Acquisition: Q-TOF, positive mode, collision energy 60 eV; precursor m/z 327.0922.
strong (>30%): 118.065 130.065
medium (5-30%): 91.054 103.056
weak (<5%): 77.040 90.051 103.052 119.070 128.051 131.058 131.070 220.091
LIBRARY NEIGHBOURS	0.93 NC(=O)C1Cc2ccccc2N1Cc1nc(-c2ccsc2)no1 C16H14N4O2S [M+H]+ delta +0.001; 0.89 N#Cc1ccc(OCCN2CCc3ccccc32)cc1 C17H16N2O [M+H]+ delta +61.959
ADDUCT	[M+H]+
FORMULA	C16H14N4O2S
GROUPS	amide; aniline nitrogen; benzene ring; thiophene
SMILES	NC(=O)C1Cc2ccccc2N1Cc1nc(-c2cccs2)no1
